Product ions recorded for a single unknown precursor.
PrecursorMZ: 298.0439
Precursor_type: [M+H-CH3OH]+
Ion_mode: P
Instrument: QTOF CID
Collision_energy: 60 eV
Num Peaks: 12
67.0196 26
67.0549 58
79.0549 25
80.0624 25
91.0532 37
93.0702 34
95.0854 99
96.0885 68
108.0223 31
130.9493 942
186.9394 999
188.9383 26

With [M+H-CH3OH]+ as the ion type, we get M = 298.0439 + 31.0189 = 329.0628.
The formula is C14H20BrNO3 (+0.6 ppm, RDBE 5).
Fragment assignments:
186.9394 C6H4BrO2+, loss of C7H13N
130.9493 C4H4Br+, loss of C9H13NO2
95.0854 C7H11+, loss of C6H6BrNO2
91.0532 C7H7+, loss of C6H10BrNO2
67.0549 C5H7+, loss of C8H10BrNO2
Portions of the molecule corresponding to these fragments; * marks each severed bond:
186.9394 *C(=O)c1oc(Br)cc1C
95.0854 *CC1(*)CCCCC1
67.0549 *CCCCC*
Annotated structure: 5-bromo-N-[(1-methoxycyclohexyl)methyl]-3-methylfuran-2-carboxamide (C14H20BrNO3), COC1(CNC(=O)c2oc(Br)cc2C)CCCCC1
